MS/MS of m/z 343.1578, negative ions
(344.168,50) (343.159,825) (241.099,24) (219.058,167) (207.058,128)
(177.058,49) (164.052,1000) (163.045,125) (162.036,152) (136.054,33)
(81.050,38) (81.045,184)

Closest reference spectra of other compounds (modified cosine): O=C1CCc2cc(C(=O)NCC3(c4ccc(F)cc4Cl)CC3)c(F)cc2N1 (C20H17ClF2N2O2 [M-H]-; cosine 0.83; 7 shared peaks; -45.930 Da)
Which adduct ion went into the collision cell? [M-H]-
Formula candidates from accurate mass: C18H21FN4O2 (+0.6 ppm), C15H25ClF4N2 (+2.4 ppm), C17H25FO6 (+4.5 ppm), C14H27ClF2N2O3 (-8.0 ppm); 53 CHNOPSFCl formulas within 10 ppm
What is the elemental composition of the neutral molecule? C18H21FN4O2
Which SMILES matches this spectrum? Cc1nccn1CC(C)CNC(=O)c1cc2c(cc1F)NC(=O)CC2
Instrument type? Bruker timsTOF Pro 2
CE: 40 eV
Collision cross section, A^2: 192.3
